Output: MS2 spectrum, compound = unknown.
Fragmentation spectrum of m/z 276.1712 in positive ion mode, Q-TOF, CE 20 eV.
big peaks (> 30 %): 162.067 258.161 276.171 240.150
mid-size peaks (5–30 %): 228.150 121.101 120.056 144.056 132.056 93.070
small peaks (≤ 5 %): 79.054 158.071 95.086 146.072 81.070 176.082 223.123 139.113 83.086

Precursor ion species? [M+H]+. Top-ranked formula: C15H21N3O2. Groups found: alcohol, aniline nitrogen, nitrile, pyridine. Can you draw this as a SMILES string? N#Cc1ccc(NC(CO)C(O)C2CCCCC2)nc1. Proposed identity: 6-[(1-cyclohexyl-1,3-dihydroxypropan-2-yl)amino]pyridine-3-carbonitrile.
